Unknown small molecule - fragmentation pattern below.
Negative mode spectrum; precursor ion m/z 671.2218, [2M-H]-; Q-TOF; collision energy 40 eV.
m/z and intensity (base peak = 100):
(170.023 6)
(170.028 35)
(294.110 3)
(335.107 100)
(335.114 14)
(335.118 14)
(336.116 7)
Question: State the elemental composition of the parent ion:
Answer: C32H39N4O8S2-
Question: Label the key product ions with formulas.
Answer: 335.107 C16H19N2O4S-, 170.028 C7H8NO2S-
Question: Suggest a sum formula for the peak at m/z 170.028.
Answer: C7H8NO2S-
Question: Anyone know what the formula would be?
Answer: C16H20N2O4S
Question: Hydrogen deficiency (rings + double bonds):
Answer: 8
Question: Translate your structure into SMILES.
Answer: Cc1oc(C)c(C(=O)NCCc2ccc(S(N)(=O)=O)cc2)c1C
